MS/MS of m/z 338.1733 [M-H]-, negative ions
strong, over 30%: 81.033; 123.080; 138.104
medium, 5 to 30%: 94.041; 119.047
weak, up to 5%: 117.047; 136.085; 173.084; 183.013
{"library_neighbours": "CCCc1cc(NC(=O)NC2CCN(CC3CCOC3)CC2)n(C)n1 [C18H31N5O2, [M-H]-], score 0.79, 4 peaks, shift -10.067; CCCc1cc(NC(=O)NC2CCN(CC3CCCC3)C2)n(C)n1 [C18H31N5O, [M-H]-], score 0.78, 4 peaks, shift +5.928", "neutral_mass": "339.1808", "formula": "C17H21N7O", "fragments": "173.084 C9H9N4-; 138.104 C7H12N3-; 119.047 C6H5N3-; 94.041 C4H4N3-", "rdbe": "11", "groups": "urea; pyridine; pyrazole", "smiles": "CCCc1cc(NC(=O)Nc2ccn(Cc3ccncc3)n2)n(C)n1", "name": "3-(1-methyl-3-propyl-1H-pyrazol-5-yl)-1-{1-[(pyridin-4-yl)methyl]-1H-pyrazol-3-yl}urea", "instrument": "Bruker timsTOF Pro 2", "collision_energy": "60 eV", "ccs": "220.1"}
